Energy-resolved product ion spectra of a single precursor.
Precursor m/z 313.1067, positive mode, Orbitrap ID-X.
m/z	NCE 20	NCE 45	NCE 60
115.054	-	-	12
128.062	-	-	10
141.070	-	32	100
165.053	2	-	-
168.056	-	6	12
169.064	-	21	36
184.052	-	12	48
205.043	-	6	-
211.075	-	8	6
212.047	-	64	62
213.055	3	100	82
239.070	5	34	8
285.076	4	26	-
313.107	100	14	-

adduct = [M+H]+
fragments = 285.076 C16H13O5+; 239.070 C15H11O3+; 213.055 C13H9O3+; 212.047 C13H8O3+; 184.052 C12H8O2+; 169.064 C12H9O+; 168.056 C12H8O+
formula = C18H16O5
smiles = CCOC(=O)C(C)Oc1ccc2c(c1)oc(=O)c1ccccc12
name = ethyl 2-(6-oxobenzo[c]chromen-3-yl)oxypropanoate
